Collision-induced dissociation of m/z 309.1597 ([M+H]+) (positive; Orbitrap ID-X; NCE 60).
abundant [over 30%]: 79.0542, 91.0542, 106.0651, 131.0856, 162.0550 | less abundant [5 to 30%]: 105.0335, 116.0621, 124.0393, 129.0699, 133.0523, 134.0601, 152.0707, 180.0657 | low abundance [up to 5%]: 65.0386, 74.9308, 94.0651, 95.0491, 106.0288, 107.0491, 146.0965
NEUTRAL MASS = 308.1525
FORMULA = C19H20N2O2
PRECURSOR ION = C19H21N2O2+
FRAGMENTS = 162.0550 C9H8NO2+; 131.0856 C10H11+; 106.0651 C7H8N+; 91.0542 C7H7+; 79.0542 C6H7+
DIAGNOSTIC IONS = 105.0335 = benzoyl, 91.0542 = benzyl/tropylium
SMILES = O=C(c1cccc2c1OCCN2)N1CCC(c2ccccc2)C1
